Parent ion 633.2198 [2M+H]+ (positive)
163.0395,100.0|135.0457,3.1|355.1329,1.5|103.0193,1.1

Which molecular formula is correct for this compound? C16H16N2O5
Major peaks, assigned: 163.0395 C9H7O3+; 135.0457 C8H7O2+
Groups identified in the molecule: ester; amide; imide; methoxy; benzene ring
What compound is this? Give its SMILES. COC(=O)c1ccc(C(=O)N(C2CC2)C2CC(=O)NC2=O)cc1
MS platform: Bruker timsTOF Pro 2
Collision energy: 60 eV
CCS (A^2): 236.8
